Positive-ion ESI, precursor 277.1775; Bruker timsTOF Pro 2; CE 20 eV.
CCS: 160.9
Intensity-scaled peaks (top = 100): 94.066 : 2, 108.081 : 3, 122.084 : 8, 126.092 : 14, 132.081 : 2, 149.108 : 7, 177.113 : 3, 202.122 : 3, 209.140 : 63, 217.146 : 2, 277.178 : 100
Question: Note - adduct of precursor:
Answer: [M+H]+
Question: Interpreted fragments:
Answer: 209.140 C10H17N4O+, 126.092 C7H12NO+, 122.084 C7H10N2+
Question: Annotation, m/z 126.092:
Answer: C7H12NO+
Question: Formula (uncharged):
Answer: C13H20N6O
Question: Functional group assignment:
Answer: methoxy; tertiary amine; pyrrolidine; pyrazole
Question: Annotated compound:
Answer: 4-[(3S,4S)-4-methoxy-1-[2-(1H-pyrazol-1-yl)ethyl]pyrrolidin-3-yl]-1-methyl-1H-1,2,3-triazole
Question: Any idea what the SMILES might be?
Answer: COC1CN(CCn2cccn2)CC1c1cn(C)nn1
